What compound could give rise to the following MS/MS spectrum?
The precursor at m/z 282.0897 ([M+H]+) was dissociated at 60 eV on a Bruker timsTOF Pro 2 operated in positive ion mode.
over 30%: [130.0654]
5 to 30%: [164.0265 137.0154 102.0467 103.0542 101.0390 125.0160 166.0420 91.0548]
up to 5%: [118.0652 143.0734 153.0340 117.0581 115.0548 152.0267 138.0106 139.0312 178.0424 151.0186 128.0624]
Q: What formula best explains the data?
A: C14H16ClNO3
Q: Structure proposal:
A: O=C1OCCC1N1CCOC(c2ccc(Cl)cc2)C1
